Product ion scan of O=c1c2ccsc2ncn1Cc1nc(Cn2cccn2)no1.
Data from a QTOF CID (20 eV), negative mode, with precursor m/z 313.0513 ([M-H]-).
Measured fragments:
| m/z | rel. int. | ion |
|---|---|---|
| 232.0052 | 14 | C9H4N4O2S- |
| 178.9923 | 27 |  |
| 150.9974 | 100 | C6H3N2OS- |
